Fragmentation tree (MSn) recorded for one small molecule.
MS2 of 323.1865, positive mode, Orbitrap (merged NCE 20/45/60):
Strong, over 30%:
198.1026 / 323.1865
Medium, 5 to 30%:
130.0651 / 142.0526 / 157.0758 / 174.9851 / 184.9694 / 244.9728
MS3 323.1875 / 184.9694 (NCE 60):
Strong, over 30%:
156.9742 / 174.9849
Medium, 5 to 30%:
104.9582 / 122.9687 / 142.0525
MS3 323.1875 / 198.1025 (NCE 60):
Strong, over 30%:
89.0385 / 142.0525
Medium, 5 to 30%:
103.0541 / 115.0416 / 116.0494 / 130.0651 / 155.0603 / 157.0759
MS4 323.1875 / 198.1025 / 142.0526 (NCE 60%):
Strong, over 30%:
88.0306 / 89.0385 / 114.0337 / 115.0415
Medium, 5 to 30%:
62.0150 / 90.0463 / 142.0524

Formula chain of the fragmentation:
C19H23N4O+, minus C7H11NO gives C12H12N3+, minus C3H6N gives C9H6N2+
Adduct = [M+H-H2O]+
Formula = C19H24N4O2
Smiles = CC(=O)NC1(C(=O)Nc2cc(C)n(-c3ccccc3)n2)CCCCC1
Name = 1-acetamido-N-(5-methyl-1-phenyl-1H-pyrazol-3-yl)cyclohexane-1-carboxamide
